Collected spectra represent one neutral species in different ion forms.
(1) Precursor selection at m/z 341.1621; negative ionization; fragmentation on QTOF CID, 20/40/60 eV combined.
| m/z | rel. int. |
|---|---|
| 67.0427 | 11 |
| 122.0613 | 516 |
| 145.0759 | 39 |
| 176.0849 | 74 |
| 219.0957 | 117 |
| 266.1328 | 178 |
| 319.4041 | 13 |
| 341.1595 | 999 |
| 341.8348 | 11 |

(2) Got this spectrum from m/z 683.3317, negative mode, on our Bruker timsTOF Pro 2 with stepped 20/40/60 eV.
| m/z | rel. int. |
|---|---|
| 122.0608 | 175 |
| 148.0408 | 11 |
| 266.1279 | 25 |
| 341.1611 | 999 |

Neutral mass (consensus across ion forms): 342.1694 from 341.1621 as [M-H]-; 342.1695 from 683.3317 as [2M-H]-
Question: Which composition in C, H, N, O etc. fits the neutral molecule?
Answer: C18H22N4O3
Question: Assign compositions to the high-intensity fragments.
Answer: from the [M-H]- precursor, 176.0849 C9H10N3O-; 145.0759 C9H9N2-; 122.0613 C7H8NO-
Question: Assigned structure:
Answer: Cc1ccc(O)c(NC(=O)C2CCC(=O)N(C)C2c2cnn(C)c2)c1
